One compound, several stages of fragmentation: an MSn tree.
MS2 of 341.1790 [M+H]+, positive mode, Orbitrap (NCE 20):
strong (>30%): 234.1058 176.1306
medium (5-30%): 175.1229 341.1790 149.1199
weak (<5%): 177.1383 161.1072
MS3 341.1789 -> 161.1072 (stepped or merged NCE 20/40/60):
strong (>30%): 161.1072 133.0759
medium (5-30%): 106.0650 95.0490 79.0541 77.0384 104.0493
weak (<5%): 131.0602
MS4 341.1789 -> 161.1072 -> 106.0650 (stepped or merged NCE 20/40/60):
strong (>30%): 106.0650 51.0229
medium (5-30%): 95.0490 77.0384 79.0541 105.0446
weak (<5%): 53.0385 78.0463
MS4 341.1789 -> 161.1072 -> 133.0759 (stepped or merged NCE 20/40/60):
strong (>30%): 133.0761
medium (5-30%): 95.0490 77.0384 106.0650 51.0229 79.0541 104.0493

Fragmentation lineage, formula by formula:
C19H25N4S+ -(C9H12N2S)-> C10H13N2+ -(C3H5N)-> C7H8N+
C19H25N4S+ -(C9H12N2S)-> C10H13N2+ -(C2H4)-> C8H9N2+
Formula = C19H24N4S
Smiles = c1(CNC(=S)NN=Cc2ccc(N(CC)CC)cc2)ccccc1
